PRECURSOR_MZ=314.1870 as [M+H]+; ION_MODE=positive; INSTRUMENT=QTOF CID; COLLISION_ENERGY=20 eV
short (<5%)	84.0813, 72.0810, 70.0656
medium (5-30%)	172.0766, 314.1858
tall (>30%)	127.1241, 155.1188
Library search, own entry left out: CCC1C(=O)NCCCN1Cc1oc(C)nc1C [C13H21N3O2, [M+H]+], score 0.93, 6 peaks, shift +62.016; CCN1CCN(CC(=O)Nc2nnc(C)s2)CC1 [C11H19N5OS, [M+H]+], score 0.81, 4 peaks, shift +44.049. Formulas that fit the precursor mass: C10H25ClFN7O (+1.3 ppm), C18H23N3O2 (+2.2 ppm), C16H28NO3P (-3.1 ppm), C17H28ClNO2 (-3.6 ppm); 25 CHNOPSFCl formulas within 10 ppm. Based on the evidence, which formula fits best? C18H23N3O2. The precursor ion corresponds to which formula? C18H24N3O2+. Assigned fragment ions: 172.0766 C11H10NO+, 155.1188 C8H15N2O+, 127.1241 C7H15N2+, 84.0813 C5H10N+. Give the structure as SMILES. C1(=O)NCCCN(Cc2oc(-c3ccccc3)nc2C)C1CC.
